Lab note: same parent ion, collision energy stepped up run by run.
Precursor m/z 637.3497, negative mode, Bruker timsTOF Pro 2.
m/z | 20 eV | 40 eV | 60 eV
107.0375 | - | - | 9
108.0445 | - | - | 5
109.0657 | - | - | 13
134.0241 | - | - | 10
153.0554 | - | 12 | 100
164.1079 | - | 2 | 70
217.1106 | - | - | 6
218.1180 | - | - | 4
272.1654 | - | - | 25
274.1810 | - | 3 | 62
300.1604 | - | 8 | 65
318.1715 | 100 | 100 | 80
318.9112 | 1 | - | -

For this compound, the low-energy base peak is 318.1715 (C18H24NO4-) and the high-energy base peak is 153.0554 (C8H9O3-).
1. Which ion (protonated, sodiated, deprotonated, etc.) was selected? [2M-H]-
2. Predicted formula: C18H25NO4
3. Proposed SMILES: CCC(C)Oc1cccc(NC(=O)C2CCCCC2C(=O)O)c1
